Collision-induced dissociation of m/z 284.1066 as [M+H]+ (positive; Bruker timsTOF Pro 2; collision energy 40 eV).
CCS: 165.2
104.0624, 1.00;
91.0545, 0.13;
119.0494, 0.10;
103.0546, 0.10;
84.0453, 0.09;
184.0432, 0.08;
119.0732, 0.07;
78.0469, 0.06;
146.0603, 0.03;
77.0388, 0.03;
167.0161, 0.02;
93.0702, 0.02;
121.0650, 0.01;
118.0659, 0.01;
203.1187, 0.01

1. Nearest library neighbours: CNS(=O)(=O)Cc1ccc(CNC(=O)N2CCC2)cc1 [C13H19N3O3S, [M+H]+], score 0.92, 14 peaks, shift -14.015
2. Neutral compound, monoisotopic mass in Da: 283.0991
3. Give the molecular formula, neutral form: C12H17N3O3S
4. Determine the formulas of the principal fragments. 119.0494 C8H7O+, 104.0624 C8H8+, 91.0545 C7H7+
5. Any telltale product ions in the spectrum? 91.0545 = benzyl/tropylium; 77.0388 = phenyl
6. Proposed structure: NS(=O)(=O)Cc1ccc(CNC(=O)N2CCC2)cc1
